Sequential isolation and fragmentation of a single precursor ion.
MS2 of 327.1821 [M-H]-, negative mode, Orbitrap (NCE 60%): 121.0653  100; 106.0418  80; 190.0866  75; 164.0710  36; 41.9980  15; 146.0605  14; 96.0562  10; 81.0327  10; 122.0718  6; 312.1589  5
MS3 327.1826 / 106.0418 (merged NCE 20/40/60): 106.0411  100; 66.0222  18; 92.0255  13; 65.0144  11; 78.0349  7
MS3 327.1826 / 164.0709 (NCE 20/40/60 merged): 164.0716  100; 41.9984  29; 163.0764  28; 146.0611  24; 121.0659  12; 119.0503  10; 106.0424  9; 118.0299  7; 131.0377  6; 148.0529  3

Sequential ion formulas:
C18H23N4O2-, minus C13H19NO2 gives C5H4N3-
C18H23N4O2-, minus C9H13N3 gives C9H10NO2-
{"formula": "C18H24N4O2", "smiles": "CCc1ccc(O)c(C(=O)NC2CCN(c3nccn3C)CC2)c1"}
